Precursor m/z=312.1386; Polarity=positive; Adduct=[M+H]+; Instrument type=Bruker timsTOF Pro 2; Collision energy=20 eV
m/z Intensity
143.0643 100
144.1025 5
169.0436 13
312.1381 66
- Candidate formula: C14H21N3O3S
- Candidate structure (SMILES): CCc1nc(NC(=O)NC2CCC(C(=O)O)CC2)sc1C
